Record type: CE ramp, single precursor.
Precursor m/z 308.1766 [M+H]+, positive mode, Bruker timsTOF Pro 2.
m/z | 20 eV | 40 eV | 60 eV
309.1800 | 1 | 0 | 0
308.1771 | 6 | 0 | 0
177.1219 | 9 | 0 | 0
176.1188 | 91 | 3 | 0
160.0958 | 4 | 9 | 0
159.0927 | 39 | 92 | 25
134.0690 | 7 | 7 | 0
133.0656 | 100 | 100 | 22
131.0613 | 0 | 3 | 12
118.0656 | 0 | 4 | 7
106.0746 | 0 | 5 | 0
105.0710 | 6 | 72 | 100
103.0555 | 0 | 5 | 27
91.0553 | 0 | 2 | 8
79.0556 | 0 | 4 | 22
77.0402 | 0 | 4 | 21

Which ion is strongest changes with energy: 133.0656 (C9H9O+) at the low end, 105.0710 (C8H9+) at the high end.
1. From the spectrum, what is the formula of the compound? C19H21N3O
2. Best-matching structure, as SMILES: CCn1c(CNC2CCOc3ccccc32)nc2ccccc21
